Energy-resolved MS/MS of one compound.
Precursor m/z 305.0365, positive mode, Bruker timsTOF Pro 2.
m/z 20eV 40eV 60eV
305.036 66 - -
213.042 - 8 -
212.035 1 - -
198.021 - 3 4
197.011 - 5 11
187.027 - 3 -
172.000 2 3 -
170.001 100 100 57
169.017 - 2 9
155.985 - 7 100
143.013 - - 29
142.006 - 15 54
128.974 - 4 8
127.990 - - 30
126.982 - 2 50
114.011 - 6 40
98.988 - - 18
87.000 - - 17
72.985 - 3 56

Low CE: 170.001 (C7H5ClNO2+) most intense. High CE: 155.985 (C6H3ClNO2+) most intense.
ADDUCT: [M+H]+
FRAGMENTS: 197.011 C8H6ClN2O2+, 170.001 C7H5ClNO2+, 155.985 C6H3ClNO2+, 142.006 C6H5ClNO+, 127.990 C5H3ClNO+, 114.011 C5H5ClN+, 98.988 C4H2ClN+
FORMULA: C11H13ClN2O4S
NAME: 5-chloro-N-(1,1-dioxo-1lambda6-thiolan-3-yl)-6-methoxypyridine-3-carboxamide
SMILES: COc1ncc(C(=O)NC2CCS(=O)(=O)C2)cc1Cl
